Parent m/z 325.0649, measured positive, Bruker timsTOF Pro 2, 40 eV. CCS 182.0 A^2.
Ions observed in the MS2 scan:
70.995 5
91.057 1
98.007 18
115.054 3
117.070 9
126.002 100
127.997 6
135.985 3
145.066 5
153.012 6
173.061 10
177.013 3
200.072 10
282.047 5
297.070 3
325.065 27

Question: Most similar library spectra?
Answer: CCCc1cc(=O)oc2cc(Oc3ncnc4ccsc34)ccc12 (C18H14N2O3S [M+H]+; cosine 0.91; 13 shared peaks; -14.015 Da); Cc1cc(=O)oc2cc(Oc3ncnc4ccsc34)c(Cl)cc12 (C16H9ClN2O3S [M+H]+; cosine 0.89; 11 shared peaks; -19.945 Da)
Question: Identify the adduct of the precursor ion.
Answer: [M+H]+
Question: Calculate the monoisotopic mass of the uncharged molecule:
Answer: 324.0569
Question: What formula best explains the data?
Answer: C17H12N2O3S
Question: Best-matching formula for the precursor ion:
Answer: C17H13N2O3S+
Question: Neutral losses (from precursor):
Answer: CO (carbon monoxide) to 297.070
Question: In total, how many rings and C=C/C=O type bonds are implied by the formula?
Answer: 13
Question: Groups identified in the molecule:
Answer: benzene ring, thiophene, pyrimidine
Question: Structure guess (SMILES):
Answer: CCc1cc(=O)oc2cc(Oc3ncnc4ccsc34)ccc12
